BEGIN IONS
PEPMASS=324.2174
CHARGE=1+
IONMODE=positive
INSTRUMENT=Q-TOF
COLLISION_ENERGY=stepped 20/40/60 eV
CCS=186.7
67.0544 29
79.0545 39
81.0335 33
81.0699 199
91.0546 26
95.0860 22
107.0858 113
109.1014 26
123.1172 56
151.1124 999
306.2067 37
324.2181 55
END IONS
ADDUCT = [M+H]+
FORMULA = C18H29NO4
GROUPS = carboxylic acid, amide
SMILES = CC1(C)CCC(=CC(=O)NCC(C(=O)O)C2CCOCC2)CC1
